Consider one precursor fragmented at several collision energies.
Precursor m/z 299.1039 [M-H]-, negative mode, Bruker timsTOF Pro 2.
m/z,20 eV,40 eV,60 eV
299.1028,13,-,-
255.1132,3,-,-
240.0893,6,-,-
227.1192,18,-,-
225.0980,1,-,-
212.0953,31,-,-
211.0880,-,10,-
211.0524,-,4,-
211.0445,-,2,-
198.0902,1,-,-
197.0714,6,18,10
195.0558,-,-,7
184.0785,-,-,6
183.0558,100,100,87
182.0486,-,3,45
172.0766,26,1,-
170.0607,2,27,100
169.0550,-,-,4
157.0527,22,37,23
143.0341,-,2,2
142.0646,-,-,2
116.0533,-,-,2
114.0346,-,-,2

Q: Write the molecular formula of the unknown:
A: C16H16N2O4
Q: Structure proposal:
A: COc1ccc2nc(C(=O)N(CC(=O)O)C3CC3)ccc2c1
